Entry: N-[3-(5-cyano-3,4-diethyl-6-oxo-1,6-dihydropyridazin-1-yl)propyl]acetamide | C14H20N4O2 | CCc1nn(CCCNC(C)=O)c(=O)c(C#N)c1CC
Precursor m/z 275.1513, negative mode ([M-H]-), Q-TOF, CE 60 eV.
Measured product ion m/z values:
HIGH (> 30 %): 132.045, 78.036, 145.040
MID (5–30 %): 147.055, 65.997, 131.038, 133.039, 135.043, 148.051, 160.064, 188.083, 76.018
